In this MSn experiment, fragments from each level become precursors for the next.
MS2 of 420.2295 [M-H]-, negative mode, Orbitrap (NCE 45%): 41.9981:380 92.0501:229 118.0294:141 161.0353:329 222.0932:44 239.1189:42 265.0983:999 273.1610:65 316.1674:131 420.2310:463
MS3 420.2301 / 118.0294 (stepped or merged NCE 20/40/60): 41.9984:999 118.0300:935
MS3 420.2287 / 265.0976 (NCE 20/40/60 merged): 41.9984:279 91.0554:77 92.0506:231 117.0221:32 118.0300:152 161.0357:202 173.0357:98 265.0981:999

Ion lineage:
C25H30N3O3-, minus C18H26N2O2 gives C7H4NO-
C25H30N3O3-, minus C9H17NO gives C16H13N2O2-
Question: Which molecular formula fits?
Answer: C25H31N3O3
Question: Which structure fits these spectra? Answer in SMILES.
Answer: O=C(NCCc1ccccc1)c1ccc(NC(=O)N2CCC(C3CCOCC3)C2)cc1
